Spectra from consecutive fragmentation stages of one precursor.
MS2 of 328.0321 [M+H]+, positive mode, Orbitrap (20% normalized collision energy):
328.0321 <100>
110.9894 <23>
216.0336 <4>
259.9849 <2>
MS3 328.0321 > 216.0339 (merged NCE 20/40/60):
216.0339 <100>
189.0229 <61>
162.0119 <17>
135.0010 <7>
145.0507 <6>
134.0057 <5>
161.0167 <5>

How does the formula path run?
C14H10N5OS2+ -(C5H4OS)-> C9H6N5S+
Formula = C14H9N5OS2
Smiles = c1(C(=O)Nc2ccc(-c3nn4cnnc4s3)cc2)cccs1
